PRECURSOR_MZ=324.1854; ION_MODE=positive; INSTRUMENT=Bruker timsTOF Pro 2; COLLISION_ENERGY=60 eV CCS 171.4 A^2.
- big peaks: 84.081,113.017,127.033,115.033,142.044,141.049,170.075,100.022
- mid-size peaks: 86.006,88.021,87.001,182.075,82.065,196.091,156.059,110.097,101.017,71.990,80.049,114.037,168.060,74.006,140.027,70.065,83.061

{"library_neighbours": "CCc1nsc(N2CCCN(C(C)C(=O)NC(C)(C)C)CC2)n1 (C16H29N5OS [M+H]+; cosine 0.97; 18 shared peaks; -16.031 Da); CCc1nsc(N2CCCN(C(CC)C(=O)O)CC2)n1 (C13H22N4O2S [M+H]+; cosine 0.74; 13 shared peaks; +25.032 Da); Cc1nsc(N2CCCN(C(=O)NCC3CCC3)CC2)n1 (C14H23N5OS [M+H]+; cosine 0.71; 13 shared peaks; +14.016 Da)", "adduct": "[M+H]+", "neutral_mass": "323.1780", "formula": "C15H25N5OS", "precursor_ion": "C15H26N5OS+", "rdbe": "6", "groups": "amide; tertiary amine", "smiles": "CCc1nsc(N2CCCN(C(C)C(=O)NC3CC3)CC2)n1", "name": "N-cyclopropyl-2-[4-(3-ethyl-1,2,4-thiadiazol-5-yl)-1,4-diazepan-1-yl]propanamide"}
